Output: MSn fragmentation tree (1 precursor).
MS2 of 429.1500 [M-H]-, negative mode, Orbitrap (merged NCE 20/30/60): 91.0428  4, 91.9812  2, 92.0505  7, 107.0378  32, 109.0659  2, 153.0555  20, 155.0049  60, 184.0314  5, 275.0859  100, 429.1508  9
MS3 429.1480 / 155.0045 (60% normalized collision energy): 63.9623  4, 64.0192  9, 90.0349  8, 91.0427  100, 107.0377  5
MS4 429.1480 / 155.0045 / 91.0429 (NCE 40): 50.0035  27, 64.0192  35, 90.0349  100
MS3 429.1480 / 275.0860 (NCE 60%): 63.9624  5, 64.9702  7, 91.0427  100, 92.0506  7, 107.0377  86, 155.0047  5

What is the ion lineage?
C22H25N2O5S-, minus C16H20NO3 gives C6H5NO2S-, minus O2S gives C6H5N-
C22H25N2O5S-, minus C8H10O3 gives C14H15N2O2S-
- Which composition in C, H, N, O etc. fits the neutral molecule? C22H26N2O5S
- Which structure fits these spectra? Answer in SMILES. CN(Cc1ccccc1)S(=O)(=O)c1ccc(NC(=O)C2CCCCC2C(=O)O)cc1
